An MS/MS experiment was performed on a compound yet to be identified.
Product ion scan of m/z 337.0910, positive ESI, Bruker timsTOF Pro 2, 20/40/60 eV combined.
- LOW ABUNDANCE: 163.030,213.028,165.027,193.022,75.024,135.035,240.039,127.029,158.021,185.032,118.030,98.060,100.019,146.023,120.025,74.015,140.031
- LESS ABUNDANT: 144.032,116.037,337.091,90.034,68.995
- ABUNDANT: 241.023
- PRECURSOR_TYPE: [M+H]+
- Provide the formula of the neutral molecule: C15H11F3N4O2
- What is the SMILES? c1(-c2ccc(-c3noc(C(F)(F)F)n3)cc2)nc(CC2CC2)no1
